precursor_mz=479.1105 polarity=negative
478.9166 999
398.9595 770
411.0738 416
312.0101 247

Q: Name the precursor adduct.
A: [M+Cl]-
Q: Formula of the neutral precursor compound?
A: C24H25FO5S
Q: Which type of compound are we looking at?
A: Organic oxygen compounds > Organooxygen compounds > Carbohydrates and carbohydrate conjugates
Q: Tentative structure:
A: Cc1ccc(C2OC(CO)C(O)C(O)C2O)cc1Cc1ccc(-c2ccc(F)cc2)s1
Q: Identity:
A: Canagliflozin
Q: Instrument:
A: Orbitrap ID-X
Q: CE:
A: merged NCE 20/45/60
